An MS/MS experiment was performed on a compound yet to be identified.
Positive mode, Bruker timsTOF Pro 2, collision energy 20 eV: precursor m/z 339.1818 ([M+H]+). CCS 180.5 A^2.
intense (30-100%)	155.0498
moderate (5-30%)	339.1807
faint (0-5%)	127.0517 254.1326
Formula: C19H22N4O2
Smiles: CN(C)Cc1nc(C(C)(C)NC(=O)c2cccc3ccccc23)no1
Name: N-(2-{5-[(dimethylamino)methyl]-1,2,4-oxadiazol-3-yl}propan-2-yl)naphthalene-1-carboxamide
